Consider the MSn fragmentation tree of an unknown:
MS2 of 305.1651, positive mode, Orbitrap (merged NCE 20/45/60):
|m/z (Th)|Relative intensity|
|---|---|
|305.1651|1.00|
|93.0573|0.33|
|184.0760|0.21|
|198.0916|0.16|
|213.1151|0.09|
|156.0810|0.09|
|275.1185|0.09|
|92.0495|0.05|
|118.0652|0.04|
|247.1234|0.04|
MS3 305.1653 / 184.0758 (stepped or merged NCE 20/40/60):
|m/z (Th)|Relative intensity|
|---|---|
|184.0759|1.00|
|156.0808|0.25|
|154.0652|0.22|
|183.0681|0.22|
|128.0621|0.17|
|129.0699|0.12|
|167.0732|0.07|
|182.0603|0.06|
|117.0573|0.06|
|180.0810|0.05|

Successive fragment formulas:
C20H21N2O+, minus C8H11N gives C12H10NO+
ADDUCT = [M+H]+
FORMULA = C20H20N2O
SMILES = CCC1CC(=Cc2cccnc2)C(=O)C(=Cc2cccnc2)C1
